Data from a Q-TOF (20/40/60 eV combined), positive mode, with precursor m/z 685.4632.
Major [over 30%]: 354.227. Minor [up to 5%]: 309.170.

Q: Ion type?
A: [2M+Na]+
Q: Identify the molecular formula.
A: C18H29N5O
Q: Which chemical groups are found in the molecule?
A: amide; tertiary amine; pyridine; piperazine
Q: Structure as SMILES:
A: O=C(NCC(C1CC1)N(C)C)c1cccc(N2CCN(C)CC2)n1
